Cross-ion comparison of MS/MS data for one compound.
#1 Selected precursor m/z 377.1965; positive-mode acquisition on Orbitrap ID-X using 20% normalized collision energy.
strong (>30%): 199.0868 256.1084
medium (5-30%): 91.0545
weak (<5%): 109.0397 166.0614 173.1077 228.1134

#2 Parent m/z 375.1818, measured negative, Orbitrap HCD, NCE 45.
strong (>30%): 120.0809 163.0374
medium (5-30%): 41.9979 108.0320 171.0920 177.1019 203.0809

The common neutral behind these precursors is 376.1892 from 377.1965 as [M+H]+, 376.1891 from 375.1818 as [M-H]-.
Question: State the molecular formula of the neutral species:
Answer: C22H24N4O2
Question: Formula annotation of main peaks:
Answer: from the [M+H]+ precursor, 256.1084 C14H14N3O2+, 199.0868 C12H11N2O+, 91.0545 C7H7+
Question: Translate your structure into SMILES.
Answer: n1cc(C(=O)NCC(=O)Nc2c(C)cccc2C)c(C)n1Cc1ccccc1
